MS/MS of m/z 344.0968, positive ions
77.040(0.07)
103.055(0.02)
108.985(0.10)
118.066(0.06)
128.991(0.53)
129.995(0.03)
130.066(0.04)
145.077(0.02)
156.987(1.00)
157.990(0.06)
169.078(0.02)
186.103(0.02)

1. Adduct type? [M+H]+
2. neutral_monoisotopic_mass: 343.0888
3. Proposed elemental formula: C18H15ClFN3O
4. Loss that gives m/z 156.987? C11H13N3
5. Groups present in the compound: amide, benzene ring, pyrazole, aryl fluoride, aryl chloride
6. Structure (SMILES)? Cc1nn(-c2ccccc2)c(C)c1NC(=O)c1ccc(Cl)cc1F
7. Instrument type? Bruker timsTOF Pro 2
8. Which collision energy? 60 eV
9. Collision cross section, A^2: 184.1
